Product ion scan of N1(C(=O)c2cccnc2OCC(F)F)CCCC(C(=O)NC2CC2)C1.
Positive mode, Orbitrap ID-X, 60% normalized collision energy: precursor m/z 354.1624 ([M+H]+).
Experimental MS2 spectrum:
> 30 %: 186.0360 [C8H6F2NO2+]
5–30 %: 110.0398 [C6H5FN+] 112.0391 114.0348 122.0234 [C6H4NO2+] 124.0191 124.0391 [C6H6NO2+] 138.0347 [C7H5FNO+] 140.0340 158.0409 [C7H6F2NO+] 166.0298 [C8H5FNO2+] 184.0404 204.0466
≤ 5 %: 78.0336 [C5H4N+]
